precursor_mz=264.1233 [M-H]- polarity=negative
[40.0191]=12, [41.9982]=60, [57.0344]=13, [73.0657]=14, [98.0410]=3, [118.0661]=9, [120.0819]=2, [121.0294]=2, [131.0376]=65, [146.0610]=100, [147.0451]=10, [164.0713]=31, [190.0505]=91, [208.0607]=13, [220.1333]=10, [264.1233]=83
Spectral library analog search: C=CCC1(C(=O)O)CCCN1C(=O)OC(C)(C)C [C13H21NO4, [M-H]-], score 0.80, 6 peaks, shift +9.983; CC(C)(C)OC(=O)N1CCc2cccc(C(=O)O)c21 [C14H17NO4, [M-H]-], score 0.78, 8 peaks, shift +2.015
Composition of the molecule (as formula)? C14H19NO4
Annotated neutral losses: C5H8O2 (a Boc group, as isobutene + CO2) to 164.0713
What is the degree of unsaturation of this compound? 6
Inferred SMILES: CC(NC(=O)OC(C)(C)C)c1cccc(C(=O)O)c1
What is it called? (S)-3-(1-TERT-BUTOXYCARBONYLAMINO-ETHYL)-BENZOIC ACID
Instrument: Orbitrap ID-X, MSn scans merged into one pseudo-MS2
CE: NCE 20/30/40/60 merged
